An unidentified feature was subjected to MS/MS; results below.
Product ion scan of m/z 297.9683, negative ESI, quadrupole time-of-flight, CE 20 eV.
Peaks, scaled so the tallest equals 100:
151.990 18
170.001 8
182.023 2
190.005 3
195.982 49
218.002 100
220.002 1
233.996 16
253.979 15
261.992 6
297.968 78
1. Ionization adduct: [M-H]-
2. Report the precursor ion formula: C12H6Cl2NO4-
3. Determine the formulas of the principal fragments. 253.979 C11H6Cl2NO2-, 233.996 C11H5ClNO3-, 218.002 C11H5ClNO2-, 195.982 C8H3ClNO3-, 151.990 C7H3ClNO-
4. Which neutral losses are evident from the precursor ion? CO2 (carbon dioxide) to 253.979
5. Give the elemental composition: C12H7Cl2NO4
6. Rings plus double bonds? 9
7. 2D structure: C(=O)(Nc1cc(Cl)cc(C(=O)O)c1)c1ccc(Cl)o1
8. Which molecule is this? 3-chloro-5-(5-chlorofuran-2-amido)benzoic acid
